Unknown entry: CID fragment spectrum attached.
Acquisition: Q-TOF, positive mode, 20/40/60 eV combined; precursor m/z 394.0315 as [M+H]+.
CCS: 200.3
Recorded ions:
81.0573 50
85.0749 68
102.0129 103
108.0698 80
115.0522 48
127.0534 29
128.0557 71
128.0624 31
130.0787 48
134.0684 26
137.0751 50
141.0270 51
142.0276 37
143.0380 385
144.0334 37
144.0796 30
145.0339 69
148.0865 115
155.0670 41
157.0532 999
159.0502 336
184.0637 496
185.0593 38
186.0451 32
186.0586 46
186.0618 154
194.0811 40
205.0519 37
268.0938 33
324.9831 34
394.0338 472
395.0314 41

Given [M+H]+, one obtains M = 394.0315 - 1.0073 = 393.0242 Da.
Allowing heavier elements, C17H17BrClN3O fits at -0.3 ppm (RDBE 10).
Main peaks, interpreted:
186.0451 C7H9ClN3O+, loss of C10H9Br
184.0637 C8H11ClN3+, loss of C9H7BrO
148.0865 C8H10N3+, loss of C9H8BrClO
144.0334 C5H7ClN3+, loss of C12H11BrO
143.0380 C6H8ClN2+, loss of C11H10BrNO
130.0787 C10H10+, loss of C7H8BrClN3O
128.0624 C10H8+, loss of C7H10BrClN3O
108.0698 C6H8N2+, loss of C11H10BrClNO
81.0573 C5H7N+, loss of C12H11BrClN2O
Structural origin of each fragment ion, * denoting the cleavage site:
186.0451 *NC(=O)c1nc(CC)ncc1Cl
143.0380 *c1nc(CC)ncc1Cl
130.0787 *c1ccc(C2CC(*)C2)cc1
128.0624 *c1ccc(C2CC(*)C2)cc1
Conclusion: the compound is CCc1ncc(Cl)c(C(=O)NC2CC(c3ccc(Br)cc3)C2)n1, formula C17H17BrClN3O.
